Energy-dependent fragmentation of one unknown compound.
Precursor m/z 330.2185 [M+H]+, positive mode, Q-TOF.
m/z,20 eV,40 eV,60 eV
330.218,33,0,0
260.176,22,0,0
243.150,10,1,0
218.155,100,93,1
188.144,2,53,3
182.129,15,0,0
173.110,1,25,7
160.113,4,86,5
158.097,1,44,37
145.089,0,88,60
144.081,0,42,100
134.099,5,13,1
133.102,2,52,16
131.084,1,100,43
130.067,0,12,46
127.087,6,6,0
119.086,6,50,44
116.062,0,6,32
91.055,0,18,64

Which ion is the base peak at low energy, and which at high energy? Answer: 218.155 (C14H20NO+) and 144.081 (C10H10N+), respectively.
Question: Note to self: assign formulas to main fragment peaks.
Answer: 260.176 C15H22N3O+; 218.155 C14H20NO+; 188.144 C13H18N+; 182.129 C9H16N3O+; 160.113 C11H14N+; 158.097 C11H12N+; 145.089 C10H11N+; 144.081 C10H10N+
Question: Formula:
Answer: C19H27N3O2
Question: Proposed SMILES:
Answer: CCCc1nc(CN2CC(c3cc(C)ccc3C)OCC2C)no1
